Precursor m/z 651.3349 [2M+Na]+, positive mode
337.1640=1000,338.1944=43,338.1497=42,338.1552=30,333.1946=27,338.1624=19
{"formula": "C17H22N4O2", "instrument": "Bruker timsTOF Pro 2", "collision_energy": "20 eV", "ccs": "256.9"}
